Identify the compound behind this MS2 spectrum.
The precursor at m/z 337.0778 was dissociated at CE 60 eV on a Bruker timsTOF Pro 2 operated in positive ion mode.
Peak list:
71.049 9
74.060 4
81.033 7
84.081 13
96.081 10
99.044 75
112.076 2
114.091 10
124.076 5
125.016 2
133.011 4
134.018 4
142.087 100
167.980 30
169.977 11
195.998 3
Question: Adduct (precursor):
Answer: [M+H]+
Question: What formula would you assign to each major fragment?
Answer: 142.087 C7H12NO2+, 99.044 C5H7O2+, 84.081 C5H10N+
Question: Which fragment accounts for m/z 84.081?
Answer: C5H10N+
Question: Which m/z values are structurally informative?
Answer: 84.081 = tetrahydropyridinium (piperidine type)
Question: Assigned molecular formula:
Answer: C16H17ClN2O2S
Question: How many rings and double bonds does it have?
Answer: 9
Question: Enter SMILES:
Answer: O=C(O)C1CCCN(Cc2nc(-c3cccc(Cl)c3)cs2)C1
Question: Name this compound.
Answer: 1-{[4-(3-chlorophenyl)-1,3-thiazol-2-yl]methyl}piperidine-3-carboxylic acid
